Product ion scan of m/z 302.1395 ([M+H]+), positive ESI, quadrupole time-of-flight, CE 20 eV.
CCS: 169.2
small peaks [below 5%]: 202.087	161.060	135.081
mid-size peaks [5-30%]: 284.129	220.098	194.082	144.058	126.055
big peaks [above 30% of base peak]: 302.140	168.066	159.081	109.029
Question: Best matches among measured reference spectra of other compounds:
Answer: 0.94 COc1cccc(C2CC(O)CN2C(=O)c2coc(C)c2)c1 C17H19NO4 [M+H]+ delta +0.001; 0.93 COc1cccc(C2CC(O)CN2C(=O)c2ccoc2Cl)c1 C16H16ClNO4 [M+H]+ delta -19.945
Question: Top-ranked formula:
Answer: C17H19NO4
Question: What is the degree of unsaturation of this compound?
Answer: 9
Question: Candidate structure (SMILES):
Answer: COc1cccc(C2CC(O)CN2C(=O)c2occc2C)c1
